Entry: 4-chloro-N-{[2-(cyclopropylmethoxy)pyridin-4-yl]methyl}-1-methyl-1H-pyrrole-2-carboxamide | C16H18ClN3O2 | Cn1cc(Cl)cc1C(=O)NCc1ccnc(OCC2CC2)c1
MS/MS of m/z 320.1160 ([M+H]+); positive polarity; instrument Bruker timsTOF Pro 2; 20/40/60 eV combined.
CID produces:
[[266.071:100] [C12H13ClN3O2+], [142.006:43] [C6H5ClNO+], [116.027:10] [C5H7ClN+], [320.117:8] [C16H19ClN3O2+], [80.050:6] [C5H6N+], [151.051:6] [C7H7N2O2+], [114.011:5] [C5H5ClN+], [108.045:3] [C6H6NO+], [123.056:3] [C6H7N2O+], [87.000:2]]
Collision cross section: 179.6
